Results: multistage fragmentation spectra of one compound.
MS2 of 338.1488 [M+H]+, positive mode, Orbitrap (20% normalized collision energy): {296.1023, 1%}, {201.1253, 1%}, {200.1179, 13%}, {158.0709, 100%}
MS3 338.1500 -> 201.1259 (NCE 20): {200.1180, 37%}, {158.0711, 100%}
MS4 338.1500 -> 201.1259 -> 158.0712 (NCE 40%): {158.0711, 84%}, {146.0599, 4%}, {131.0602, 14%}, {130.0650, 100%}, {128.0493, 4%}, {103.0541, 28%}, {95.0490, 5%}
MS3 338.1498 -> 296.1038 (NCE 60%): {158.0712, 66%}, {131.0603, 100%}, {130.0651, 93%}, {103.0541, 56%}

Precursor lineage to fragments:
C19H20N3O3+ -(C7H5O3)-> C12H15N3+ -(C3H7)-> C9H8N3+
C19H20N3O3+ -(C3H6)-> C16H14N3O3+
{"formula": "C19H19N3O3", "class": "Organic oxygen compounds > Organooxygen compounds > Carbonyl compounds", "smiles": "CC(C)n1nccc1-c1ncccc1COc1cccc(O)c1C=O", "name": "Voxelotor"}
